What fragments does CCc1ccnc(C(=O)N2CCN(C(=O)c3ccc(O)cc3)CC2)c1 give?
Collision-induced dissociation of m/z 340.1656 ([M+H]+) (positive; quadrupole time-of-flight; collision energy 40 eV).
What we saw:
<pre>
121.029; 1000 C7H5O2+
177.103; 720 C10H13N2O+
106.066; 164 C7H8N+
220.145; 154 C12H18N3O+
202.134; 130 C12H16N3+
93.034; 120 C6H5O+
133.076; 64 C8H9N2+
134.061; 56 C8H8NO+
203.119; 24 C12H15N2O+
</pre>
Ion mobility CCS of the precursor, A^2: 181.1
